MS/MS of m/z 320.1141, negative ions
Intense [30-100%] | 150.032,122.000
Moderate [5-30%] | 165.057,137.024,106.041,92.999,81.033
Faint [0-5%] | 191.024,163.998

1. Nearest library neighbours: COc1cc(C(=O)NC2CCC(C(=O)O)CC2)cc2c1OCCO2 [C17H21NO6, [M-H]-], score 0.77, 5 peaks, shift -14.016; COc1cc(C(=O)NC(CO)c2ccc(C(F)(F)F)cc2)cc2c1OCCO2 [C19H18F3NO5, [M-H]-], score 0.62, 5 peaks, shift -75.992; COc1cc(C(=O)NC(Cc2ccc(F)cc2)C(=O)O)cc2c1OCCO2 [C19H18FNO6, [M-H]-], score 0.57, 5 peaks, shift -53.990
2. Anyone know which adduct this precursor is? [M-H]-
3. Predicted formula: C16H19NO6
4. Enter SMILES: COc1cc(C(=O)N2CCCC(C(=O)O)C2)cc2c1OCCO2
5. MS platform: Bruker timsTOF Pro 2
6. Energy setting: 60 eV
7. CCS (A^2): 188.7
